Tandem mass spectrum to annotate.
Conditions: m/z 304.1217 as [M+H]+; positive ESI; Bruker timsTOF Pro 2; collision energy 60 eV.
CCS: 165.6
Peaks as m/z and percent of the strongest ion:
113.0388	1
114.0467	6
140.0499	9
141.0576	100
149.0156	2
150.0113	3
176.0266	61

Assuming [M+H]+, subtracting the adduct gives 304.1217 - 1.0073 = 303.1144 Da for the neutral.
formula_candidates=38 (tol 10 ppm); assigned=C16H18ClN3O; error=+1.9 ppm; rdbe=9
MS2 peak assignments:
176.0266 C10H7ClN+, loss of C6H12N2O
141.0576 C10H7N+, loss of C6H12ClN2O
140.0499 C10H6N+, loss of C6H13ClN2O
Candidate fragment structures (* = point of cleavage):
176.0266 *Cc1ccc(Cl)c2cccnc12
141.0576 *Cc1ccc(*)c2cccnc12
140.0499 *Cc1ccc(*)c2cccnc12
The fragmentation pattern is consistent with C(c1ccc(Cl)c2cccnc12)N1CCCC1C(=O)NC, formula C16H18ClN3O.
